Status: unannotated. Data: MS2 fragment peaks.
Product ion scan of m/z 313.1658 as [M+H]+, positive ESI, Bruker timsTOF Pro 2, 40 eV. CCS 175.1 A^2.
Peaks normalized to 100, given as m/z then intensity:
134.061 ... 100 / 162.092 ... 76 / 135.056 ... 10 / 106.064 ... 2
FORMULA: C17H20N4O2
GROUPS: urea, pyridine
SMILES: Cc1cncc(NC(=O)NC2CCCOC2c2ccncc2)c1
NAME: 3-(5-methylpyridin-3-yl)-1-[(2R,3S)-2-(pyridin-4-yl)oxan-3-yl]urea
